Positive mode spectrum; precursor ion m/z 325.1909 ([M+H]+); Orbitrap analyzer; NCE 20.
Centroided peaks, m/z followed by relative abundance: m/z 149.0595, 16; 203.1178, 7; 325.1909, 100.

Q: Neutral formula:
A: C20H24N2O2
Q: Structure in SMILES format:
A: c1(CC2CCN(C(=O)c3ccc(C)c(OC)c3)CC2)cccnc1
